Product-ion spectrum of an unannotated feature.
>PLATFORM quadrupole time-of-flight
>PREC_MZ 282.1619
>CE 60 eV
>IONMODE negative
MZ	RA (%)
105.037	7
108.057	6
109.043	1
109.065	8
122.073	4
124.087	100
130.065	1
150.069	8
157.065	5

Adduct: [M-H]-
Neutral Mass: 283.1685
Precursor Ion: C17H20N3O-
Fragments: 157.065 C11H9O-, 150.069 C7H8N3O-, 124.087 C6H10N3-, 122.073 C6H8N3-, 108.057 C5H6N3-
Formula: C17H21N3O
Rdbe: 9
Groups: amide, benzene ring, pyrazole
Smiles: CCc1n[nH]c(NC(=O)C2CCc3ccccc3C2)c1C
